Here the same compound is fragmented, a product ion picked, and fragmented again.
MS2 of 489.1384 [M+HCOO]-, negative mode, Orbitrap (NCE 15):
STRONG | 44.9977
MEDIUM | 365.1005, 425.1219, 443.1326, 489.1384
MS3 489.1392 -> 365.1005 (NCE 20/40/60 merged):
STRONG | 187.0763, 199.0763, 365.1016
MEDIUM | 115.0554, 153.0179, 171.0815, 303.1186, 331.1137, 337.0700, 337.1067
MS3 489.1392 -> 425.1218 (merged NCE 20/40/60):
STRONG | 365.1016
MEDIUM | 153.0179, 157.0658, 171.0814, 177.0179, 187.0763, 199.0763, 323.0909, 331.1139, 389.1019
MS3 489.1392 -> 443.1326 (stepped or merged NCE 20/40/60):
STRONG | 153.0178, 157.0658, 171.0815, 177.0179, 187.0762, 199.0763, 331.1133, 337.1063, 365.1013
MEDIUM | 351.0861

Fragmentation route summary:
C25H26FO7S- -(CH4O3)-> C24H22FO4S-
C25H26FO7S- -(CH2O2)-> C24H24FO5S-
1. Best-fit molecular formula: C24H25FO5S
2. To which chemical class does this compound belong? Carbohydrates and carbohydrate conjugates
3. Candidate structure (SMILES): Cc1ccc(C2OC(CO)C(O)C(O)C2O)cc1Cc1ccc(-c2ccc(F)cc2)s1
4. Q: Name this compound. Canagliflozin
